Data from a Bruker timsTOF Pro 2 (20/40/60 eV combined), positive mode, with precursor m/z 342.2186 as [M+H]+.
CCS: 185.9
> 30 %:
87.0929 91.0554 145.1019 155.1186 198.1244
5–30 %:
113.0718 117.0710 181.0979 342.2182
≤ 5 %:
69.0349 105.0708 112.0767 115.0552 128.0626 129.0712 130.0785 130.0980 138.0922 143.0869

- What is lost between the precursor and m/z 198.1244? C11H12
- Predicted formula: C20H27N3O2
- Total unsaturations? 9
- Which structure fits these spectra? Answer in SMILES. O=C(NC(Cc1ccccc1)C1CC1)N1CCN(C(=O)C2CC2)CC1
